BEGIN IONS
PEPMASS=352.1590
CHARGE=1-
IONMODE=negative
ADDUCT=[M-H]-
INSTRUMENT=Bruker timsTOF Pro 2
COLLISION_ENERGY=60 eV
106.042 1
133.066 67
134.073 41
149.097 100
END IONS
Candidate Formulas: C18H27NO4S (+0.6 ppm), C15H29Cl2N3O2 (+7.3 ppm), C13H25F2N5O2S (-9.7 ppm); 43 CHNOPSFCl formulas within 10 ppm
Formula: C18H27NO4S
Precursor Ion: C18H26NO4S-
Smiles: CC(C)(C)c1cccc(OCCNC(=O)C2CCS(=O)(=O)CC2)c1
